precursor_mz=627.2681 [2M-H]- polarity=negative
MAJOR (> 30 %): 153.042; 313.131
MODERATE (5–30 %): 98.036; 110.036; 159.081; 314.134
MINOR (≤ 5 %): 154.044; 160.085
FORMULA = C16H18N4O3
FRAGMENTS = 313.131 C16H17N4O3-, 159.081 C11H11O-, 153.042 C5H5N4O2-
SMILES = Cc1ccc(C)c2c(C)c(C(=O)NCCc3n[nH]c(=O)[nH]3)oc12
INSTRUMENT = Bruker timsTOF Pro 2
COLLISION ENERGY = 60 eV
CCS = 231.2
